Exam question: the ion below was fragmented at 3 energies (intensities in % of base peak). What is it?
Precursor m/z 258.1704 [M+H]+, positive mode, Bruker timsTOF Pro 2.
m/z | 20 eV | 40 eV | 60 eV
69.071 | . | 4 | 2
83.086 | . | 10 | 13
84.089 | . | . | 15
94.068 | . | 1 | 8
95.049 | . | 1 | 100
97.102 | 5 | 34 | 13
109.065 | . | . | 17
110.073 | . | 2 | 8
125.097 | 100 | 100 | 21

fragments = 125.097 C8H13O+, 109.065 C7H9O+, 97.102 C7H13+, 83.086 C6H11+
formula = C13H23NO4
smiles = COCCC(NC(=O)C1C(C)(C)C1(C)C)C(=O)O
